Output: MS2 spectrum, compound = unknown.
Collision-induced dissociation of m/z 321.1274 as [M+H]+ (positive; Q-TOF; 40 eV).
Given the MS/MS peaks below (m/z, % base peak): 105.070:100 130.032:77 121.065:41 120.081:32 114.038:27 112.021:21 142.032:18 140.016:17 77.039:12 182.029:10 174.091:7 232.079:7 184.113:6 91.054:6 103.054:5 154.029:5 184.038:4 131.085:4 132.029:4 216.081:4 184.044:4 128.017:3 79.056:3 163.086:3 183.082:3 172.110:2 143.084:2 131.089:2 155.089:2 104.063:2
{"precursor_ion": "C16H21N2O3S+", "diagnostic_ions": "91.054 = benzyl/tropylium; 77.039 = phenyl", "formula": "C16H20N2O3S", "rdbe": "8", "name": "3-(4,5-dimethyl-2-oxo-2,3-dihydro-1,3-thiazol-3-yl)-N-{[3-(hydroxymethyl)phenyl]methyl}propanamide", "smiles": "Cc1sc(=O)n(CCC(=O)NCc2cccc(CO)c2)c1C"}
